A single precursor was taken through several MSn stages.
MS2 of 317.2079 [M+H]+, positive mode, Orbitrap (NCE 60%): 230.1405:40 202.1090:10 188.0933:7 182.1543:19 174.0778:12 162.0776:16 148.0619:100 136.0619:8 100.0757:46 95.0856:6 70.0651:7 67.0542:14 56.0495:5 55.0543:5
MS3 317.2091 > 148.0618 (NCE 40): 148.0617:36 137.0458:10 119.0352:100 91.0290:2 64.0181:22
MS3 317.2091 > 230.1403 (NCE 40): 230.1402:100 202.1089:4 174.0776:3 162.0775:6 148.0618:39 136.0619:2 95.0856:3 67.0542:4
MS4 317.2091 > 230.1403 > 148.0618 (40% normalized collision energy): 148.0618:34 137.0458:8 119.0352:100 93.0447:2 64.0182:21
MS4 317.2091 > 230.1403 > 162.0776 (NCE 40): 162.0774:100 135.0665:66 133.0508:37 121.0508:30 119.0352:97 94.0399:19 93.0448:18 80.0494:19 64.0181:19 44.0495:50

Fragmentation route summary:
C16H25N6O+ -(C10H19NO)-> C6H6N5+
C16H25N6O+ -(C4H9NO)-> C12H16N5+ -(C6H10)-> C6H6N5+
C16H25N6O+ -(C4H9NO)-> C12H16N5+ -(C5H8)-> C7H8N5+
FORMULA: C16H24N6O
SMILES: c1nc(N2CCC(CCN3CCOCC3)CC2)c2cn[nH]c2n1
NAME: 4-[2-(1-{1H-pyrazolo[3,4-d]pyrimidin-4-yl}piperidin-4-yl)ethyl]morpholine
